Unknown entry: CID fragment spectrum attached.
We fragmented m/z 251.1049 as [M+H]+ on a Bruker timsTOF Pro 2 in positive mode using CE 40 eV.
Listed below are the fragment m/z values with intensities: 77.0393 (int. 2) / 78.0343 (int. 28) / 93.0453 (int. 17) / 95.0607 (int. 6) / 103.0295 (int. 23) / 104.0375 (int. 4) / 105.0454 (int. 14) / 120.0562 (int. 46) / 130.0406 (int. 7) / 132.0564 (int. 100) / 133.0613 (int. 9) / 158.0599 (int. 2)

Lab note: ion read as [M+H]+, so M = 251.1049 - 1.0073 = 250.0976 Da.
Tolerance 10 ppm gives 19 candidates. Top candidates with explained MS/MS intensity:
C10H11FN6O -0.9 ppm, 97%
C12H15ClN4 -3.6 ppm, 97%
C13H10N6 +3.7 ppm, 97%
C10H14N6S -9.8 ppm, 97%
Rather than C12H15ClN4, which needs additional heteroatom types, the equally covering C13H10N6 is selected (+3.7 ppm, RDBE 12).
Annotated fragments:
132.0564 C7H6N3+, loss of C6H5N3
130.0406 C7H4N3+, loss of C6H7N3
120.0562 C6H6N3+, loss of C7H5N3
105.0454 C6H5N2+, loss of C7H6N4
103.0295 C6H3N2+, loss of C7H8N4
93.0453 C5H5N2+, loss of C8H6N4
78.0343 C5H4N+, loss of C8H7N5
Q: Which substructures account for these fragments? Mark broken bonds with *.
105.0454 *c1ncccc1C#N
103.0295 *c1ncccc1C#N
93.0453 *Nc1ncccc1*
78.0343 *c1cccnc1*
Record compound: 2-[({[1,2,4]triazolo[4,3-a]pyridin-3-yl}methyl)amino]pyridine-3-carbonitrile [C13H10N6] N#Cc1cccnc1NCc1nnc2ccccn12
